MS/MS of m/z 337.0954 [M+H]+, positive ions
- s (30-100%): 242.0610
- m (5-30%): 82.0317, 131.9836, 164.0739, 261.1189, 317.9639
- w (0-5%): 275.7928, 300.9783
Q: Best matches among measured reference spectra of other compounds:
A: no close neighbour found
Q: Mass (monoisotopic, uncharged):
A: 336.0877
Q: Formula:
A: C16H17ClN2O4
Q: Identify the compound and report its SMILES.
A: COC1CC(COc2cccnc2)N(C(=O)c2ccoc2Cl)C1
Q: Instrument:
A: Bruker timsTOF Pro 2
Q: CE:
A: 20 eV
Q: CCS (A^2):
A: 246.1
